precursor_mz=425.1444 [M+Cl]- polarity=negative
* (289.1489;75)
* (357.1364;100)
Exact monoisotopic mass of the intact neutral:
390.1755
Elemental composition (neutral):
C21H24F2N2O3
State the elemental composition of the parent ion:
C21H24ClF2N2O3-
Q: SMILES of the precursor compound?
CC(NC(=O)N1CCC(c2ccc(O)cc2)CC1)c1cccc(OC(F)F)c1
Instrument:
Orbitrap ID-X
Which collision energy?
stepped or merged NCE 15/20/60
